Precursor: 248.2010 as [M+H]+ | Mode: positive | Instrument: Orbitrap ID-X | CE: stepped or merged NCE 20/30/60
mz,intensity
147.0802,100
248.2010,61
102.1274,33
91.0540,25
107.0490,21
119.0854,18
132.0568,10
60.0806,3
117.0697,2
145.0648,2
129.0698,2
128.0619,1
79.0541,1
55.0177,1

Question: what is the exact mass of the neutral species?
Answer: 247.1936
Question: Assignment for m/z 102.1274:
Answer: C6H16N+
Question: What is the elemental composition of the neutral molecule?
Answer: C16H25NO
Question: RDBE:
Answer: 5
Question: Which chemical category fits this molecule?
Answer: Tetralins
Question: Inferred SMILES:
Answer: CCCN(CCC)C1CCc2cccc(O)c2C1
Question: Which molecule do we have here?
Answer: 8-OH-Dpat
